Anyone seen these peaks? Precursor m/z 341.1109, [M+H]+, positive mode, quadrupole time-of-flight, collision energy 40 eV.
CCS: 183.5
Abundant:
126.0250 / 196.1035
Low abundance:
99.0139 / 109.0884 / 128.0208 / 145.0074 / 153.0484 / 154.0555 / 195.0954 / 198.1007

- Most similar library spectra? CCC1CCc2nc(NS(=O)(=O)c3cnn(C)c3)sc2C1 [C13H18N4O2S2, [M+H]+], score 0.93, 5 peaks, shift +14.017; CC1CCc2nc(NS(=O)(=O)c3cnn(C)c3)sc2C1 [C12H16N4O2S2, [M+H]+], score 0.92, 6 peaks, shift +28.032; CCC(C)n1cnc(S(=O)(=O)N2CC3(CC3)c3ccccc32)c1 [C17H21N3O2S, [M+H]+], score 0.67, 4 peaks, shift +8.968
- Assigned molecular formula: C14H20N4O2S2
- Fragment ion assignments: 196.1035 C10H16N2S+; 126.0250 C5H6N2S+; 99.0139 C4H5NS+
- Propose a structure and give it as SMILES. CCCC1CCc2nc(NS(=O)(=O)c3cnn(C)c3)sc2C1
